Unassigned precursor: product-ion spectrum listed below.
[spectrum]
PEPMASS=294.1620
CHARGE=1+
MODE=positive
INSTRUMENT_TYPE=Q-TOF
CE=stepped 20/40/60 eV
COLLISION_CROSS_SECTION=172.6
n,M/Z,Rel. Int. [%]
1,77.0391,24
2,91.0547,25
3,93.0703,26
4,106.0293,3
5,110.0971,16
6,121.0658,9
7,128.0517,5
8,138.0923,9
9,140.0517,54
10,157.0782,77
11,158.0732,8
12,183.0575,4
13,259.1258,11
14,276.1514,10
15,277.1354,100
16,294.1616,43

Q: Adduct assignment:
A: [M+H]+
Q: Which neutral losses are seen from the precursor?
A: H3N (ammonia) to 277.1354
Q: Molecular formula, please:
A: C15H20FN3O2
Q: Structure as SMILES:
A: COc1ccnc(CNC(=O)C2CC3CC(N)C3C2)c1F
Q: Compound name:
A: 6-amino-N-[(3-fluoro-4-methoxypyridin-2-yl)methyl]bicyclo[3.2.0]heptane-3-carboxamide
